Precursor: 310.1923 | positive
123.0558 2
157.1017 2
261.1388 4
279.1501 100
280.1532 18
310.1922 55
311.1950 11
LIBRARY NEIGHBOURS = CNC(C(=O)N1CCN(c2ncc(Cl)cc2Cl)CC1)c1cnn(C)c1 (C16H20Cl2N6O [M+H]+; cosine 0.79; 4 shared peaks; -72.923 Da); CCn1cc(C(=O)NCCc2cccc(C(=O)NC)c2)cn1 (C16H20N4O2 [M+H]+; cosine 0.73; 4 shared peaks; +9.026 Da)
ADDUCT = [M+H]+
NEUTRAL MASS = 309.1841
FORMULA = C19H23N3O
RDBE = 10
SMILES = c1cccc2c1C(C)(C)CN(c1ncccc1C(=O)NC)CC2
INSTRUMENT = Bruker timsTOF Pro 2
COLLISION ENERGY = 20 eV
CCS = 173.6
